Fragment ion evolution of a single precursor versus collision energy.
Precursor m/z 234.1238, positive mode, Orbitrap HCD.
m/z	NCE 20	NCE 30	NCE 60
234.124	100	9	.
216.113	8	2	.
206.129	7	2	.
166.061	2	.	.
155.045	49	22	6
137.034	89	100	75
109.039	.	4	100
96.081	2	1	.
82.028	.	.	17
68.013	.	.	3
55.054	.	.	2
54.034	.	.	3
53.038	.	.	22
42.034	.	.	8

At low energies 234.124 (C12H16N3O2+) dominates the spectrum; 109.039 (C5H5N2O+) does so at high energies.
Q: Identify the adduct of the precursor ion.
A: [M+H-H2O]+
Q: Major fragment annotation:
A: 137.034 C6H5N2O2+; 109.039 C5H5N2O+; 82.028 C4H4NO+; 53.038 C4H5+
Q: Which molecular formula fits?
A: C12H17N3O3
Q: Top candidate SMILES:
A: CC1CCN(C(=O)c2c(C(=O)O)cnn2C)CC1
